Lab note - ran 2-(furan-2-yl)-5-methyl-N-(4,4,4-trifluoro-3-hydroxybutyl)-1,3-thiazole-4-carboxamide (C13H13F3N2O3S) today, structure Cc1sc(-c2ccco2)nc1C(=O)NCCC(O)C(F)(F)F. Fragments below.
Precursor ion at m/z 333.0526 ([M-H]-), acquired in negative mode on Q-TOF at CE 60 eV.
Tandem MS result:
>30%:
68.997, 70.996
5-30%:
111.007, 164.016
<5%:
169.053
Collision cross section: 182.4
